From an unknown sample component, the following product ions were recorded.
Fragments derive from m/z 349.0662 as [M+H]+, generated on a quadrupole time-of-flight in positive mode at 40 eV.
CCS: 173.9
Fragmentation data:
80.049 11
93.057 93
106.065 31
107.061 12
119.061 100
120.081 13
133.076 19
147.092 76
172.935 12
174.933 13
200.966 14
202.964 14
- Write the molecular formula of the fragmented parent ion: C15H18BrN4O+
- Major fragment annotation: 200.966 C6H6BrN2O+; 172.935 C4H2BrN2O+; 147.092 C9H11N2+; 133.076 C8H9N2+; 119.061 C7H7N2+; 107.061 C6H7N2+; 93.057 C6H7N+; 80.049 C5H6N+
- Name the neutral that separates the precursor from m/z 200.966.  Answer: C9H12N2
- Which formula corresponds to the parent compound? C15H17BrN4O
- IHD? 9
- Candidate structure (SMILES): CCn1ncc(Br)c1C(=O)N(Cc1ccncc1)C1CC1
- Substance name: 4-bromo-N-cyclopropyl-1-ethyl-N-[(pyridin-4-yl)methyl]-1H-pyrazole-5-carboxamide
